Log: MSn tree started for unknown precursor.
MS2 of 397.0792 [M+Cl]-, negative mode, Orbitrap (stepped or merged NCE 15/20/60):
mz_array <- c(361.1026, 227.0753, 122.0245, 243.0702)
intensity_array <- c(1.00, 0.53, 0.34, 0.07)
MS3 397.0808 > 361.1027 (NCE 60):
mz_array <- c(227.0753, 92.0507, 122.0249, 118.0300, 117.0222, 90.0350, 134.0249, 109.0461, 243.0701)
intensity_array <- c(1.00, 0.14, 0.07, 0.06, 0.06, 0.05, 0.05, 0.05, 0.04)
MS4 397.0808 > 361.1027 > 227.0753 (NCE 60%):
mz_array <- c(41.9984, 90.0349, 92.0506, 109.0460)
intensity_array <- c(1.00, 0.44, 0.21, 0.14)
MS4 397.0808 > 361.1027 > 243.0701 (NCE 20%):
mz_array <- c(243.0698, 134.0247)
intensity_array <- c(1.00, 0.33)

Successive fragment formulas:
C18H19ClFN2O3S- -(ClH)-> C18H18FN2O3S-
Q: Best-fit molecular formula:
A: C18H19FN2O3S
Q: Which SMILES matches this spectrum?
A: Cc1cc(C(=O)Nc2ccc(S(=O)(=O)N3CCCC3)cc2)ccc1F
